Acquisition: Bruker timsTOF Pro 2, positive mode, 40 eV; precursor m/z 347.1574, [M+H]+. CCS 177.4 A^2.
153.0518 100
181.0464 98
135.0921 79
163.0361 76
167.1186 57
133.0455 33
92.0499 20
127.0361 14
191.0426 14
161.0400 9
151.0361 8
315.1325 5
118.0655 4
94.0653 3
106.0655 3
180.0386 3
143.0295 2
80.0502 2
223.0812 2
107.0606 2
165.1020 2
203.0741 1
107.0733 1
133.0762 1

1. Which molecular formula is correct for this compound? C19H20F2N2O2
2. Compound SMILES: Fc1ccc(C2CC2C(=O)N(CCOC)Cc2ccccn2)c(F)c1
